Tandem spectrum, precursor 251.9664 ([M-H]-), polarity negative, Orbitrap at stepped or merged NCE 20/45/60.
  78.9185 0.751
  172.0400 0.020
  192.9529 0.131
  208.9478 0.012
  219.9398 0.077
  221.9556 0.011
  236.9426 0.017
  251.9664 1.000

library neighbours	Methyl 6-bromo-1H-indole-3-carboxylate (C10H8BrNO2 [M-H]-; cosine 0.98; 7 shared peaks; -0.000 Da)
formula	C10H8BrNO2
diagnostic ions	78.9185 = bromide
class	Organoheterocyclic compounds > Indoles and derivatives
smiles	COC(=O)c1c[nH]c2ccc(Br)cc12
